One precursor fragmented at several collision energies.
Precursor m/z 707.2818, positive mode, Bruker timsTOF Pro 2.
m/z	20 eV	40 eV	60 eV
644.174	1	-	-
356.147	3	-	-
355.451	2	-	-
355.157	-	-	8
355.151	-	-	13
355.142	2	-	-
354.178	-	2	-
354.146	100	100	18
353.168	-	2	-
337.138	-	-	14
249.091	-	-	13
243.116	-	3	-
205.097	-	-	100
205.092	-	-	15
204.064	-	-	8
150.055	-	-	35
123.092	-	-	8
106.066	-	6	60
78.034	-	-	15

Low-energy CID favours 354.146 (C19H20N3O4+), whereas high-energy CID favours 205.097 (C11H13N2O2+).
{"adduct": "[2M+H]+", "fragments": "354.146 C19H20N3O4+, 205.097 C11H13N2O2+, 150.055 C8H8NO2+, 106.066 C7H8N+, 78.034 C5H4N+", "formula": "C19H19N3O4", "smiles": "CC(NC(=O)C1CC(=O)N(c2ccc3c(c2)OCO3)C1)c1ccccn1"}
